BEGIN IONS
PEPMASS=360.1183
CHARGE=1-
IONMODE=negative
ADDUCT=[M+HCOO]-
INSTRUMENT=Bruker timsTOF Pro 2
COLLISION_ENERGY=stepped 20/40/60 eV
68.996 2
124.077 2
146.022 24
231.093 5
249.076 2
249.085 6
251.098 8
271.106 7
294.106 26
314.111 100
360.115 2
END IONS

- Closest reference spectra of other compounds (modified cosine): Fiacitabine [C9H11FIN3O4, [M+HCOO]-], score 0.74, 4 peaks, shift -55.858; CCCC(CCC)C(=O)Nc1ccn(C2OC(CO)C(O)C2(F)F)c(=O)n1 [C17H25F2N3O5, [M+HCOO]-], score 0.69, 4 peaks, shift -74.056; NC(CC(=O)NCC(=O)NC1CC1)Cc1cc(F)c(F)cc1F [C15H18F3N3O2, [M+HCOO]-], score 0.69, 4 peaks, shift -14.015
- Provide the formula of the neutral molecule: C14H16F3N3O2
- What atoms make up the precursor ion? C15H17F3N3O4-
- Annotated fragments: 314.111 C14H15F3N3O2-; 294.106 C14H14F2N3O2-; 271.106 C13H14F3N2O-; 251.098 C13H13F2N2O-; 146.022 C6H3F3N-
- So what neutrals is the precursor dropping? CH2O2 (formic acid from the adduct) to 314.111
- Number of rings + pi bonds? 7
- Present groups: amide; pyridine; piperidine; trifluoromethyl
- Report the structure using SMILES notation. CC1CCC(C(N)=O)CN1C(=O)c1ccc(C(F)(F)F)nc1
- Which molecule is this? 6-methyl-1-[6-(trifluoromethyl)pyridine-3-carbonyl]piperidine-3-carboxamide
